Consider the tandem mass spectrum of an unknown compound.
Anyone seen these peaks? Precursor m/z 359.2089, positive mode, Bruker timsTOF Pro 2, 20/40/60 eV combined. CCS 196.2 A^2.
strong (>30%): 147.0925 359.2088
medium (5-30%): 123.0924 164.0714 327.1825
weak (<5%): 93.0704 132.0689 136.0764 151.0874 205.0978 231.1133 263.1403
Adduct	[M+H]+
Fragments	327.1825 C18H23N4O2+, 164.0714 C9H10NO2+, 147.0925 C9H11N2+, 132.0689 C8H8N2+, 123.0924 C7H11N2+
Formula	C19H26N4O3
Groups	amide, phenol, methoxy, pyridine, pyrrolidine, imidazole
Smiles	COC1CC(c2nc(C)c(C)[nH]2)N(C(=O)c2cc(O)nc(C(C)C)c2)C1
